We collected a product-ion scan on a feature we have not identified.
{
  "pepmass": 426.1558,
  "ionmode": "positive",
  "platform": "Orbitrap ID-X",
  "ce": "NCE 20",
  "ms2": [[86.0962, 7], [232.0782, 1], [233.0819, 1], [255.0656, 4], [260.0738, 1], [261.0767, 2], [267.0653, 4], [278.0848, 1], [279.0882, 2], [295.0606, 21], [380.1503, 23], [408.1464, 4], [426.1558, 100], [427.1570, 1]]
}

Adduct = [M+H]+
Formula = C23H23NO7
Smiles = CC(C)CC(NC(=O)COc1cc(O)c2c(=O)cc(-c3ccccc3)oc2c1)C(=O)O
